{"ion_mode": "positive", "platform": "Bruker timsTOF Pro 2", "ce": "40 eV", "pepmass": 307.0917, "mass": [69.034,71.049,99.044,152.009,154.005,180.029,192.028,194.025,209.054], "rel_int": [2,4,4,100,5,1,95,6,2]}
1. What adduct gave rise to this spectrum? [M+H]+
2. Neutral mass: 306.0838
3. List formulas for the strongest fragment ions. 192.028 C10H7FNS+, 99.044 C5H7O2+, 71.049 C4H7O+
4. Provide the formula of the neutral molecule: C15H15FN2O2S
5. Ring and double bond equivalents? 9
6. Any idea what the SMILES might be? O=C(NCc1nc(-c2ccccc2F)cs1)C1CCOC1
